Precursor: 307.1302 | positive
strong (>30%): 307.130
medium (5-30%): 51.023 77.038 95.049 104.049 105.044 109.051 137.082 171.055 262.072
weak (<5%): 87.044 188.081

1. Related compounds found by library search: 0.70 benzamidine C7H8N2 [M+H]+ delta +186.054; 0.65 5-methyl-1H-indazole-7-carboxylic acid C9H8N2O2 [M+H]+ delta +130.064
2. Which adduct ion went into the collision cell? [M+H]+
3. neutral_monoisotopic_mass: 306.1229
4. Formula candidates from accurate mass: C16H14N6O (0.0 ppm), C14H24FO2PS (+3.5 ppm), C15H18N2O5 (+4.4 ppm); 21 CHNOPSFCl formulas within 5 ppm
5. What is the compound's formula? C16H14N6O
6. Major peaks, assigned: 137.082 C6H9N4+, 95.049 C6H7O+, 77.038 C6H5+
7. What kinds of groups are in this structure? nitrile, benzene ring, pyrazole, pyrimidine
8. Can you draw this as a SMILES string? CCc1nn(-c2cc(Oc3ccccc3)ncn2)c(N)c1C#N
9. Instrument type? Orbitrap ID-X, MSn scans merged into one pseudo-MS2
10. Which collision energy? NCE 20/40/45/60 merged
